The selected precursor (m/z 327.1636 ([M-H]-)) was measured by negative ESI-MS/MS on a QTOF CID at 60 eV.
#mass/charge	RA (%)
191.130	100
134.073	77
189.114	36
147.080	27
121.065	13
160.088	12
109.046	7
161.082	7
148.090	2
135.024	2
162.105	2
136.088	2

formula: C18H21FN4O
smiles: C(C(=O)N1CCC(c2n[nH]c(C3CC3)n2)CC1)c1ccccc1F
